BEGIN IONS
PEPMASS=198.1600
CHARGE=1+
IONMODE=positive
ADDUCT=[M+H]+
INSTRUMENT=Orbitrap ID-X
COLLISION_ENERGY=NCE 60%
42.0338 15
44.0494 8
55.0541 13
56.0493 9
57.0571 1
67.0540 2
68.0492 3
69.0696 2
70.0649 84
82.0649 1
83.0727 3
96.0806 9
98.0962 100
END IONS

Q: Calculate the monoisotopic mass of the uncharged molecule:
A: 197.1528
Q: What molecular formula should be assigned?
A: C10H19N3O
Q: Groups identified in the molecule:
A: lactam; secondary amine; tertiary amine; piperidine; piperazine
Q: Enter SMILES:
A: CN1CCCC(N2CCNCC2=O)C1
